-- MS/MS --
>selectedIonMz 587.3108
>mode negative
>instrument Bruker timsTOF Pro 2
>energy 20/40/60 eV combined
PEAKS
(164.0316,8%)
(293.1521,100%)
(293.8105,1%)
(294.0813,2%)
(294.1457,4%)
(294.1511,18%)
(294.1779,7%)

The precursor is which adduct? [2M-H]-
Uncharged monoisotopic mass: 294.1580
Molecular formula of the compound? C15H22N2O4
What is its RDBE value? 6
